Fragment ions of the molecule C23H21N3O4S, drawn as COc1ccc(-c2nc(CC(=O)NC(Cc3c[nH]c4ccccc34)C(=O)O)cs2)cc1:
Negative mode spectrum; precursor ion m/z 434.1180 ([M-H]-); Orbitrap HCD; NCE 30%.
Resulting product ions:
ProductMz: 74.0240,116.0497,159.0916,164.0704,165.0738,203.0810
abundance: 0.08,0.05,0.05,0.15,0.09,1.00
